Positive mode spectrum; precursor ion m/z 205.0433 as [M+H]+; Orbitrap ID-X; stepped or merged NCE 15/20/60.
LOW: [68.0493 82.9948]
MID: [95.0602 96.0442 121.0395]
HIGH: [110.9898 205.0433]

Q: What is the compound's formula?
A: C10H8N2OS
Q: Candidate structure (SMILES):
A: c1ccncc1NC(=O)c1cccs1
